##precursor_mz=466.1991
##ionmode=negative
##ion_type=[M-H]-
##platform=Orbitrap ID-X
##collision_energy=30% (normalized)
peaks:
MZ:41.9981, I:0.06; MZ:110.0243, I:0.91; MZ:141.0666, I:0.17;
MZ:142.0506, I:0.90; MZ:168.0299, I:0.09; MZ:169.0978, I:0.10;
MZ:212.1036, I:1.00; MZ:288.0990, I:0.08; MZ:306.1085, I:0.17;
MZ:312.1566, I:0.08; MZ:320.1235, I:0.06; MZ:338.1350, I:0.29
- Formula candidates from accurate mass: C16H37ClF2N5O2PS (+0.3 ppm), C22H30FN3O7 (-0.9 ppm), C17H34ClN7O4S (-3.8 ppm), C22H34Cl2F3N3 (-3.9 ppm), C25H29F4NO3 (-4.2 ppm); 100 CHNOPSFCl formulas within 5 ppm
- Molecular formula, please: C22H30FN3O7
- Assign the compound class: Peptidomimetics / Hybrid peptides
- 2D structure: COC(=O)CC(NC(=O)C(C)NC(=O)C(NC(=O)OCc1ccccc1)C(C)C)C(=O)CF
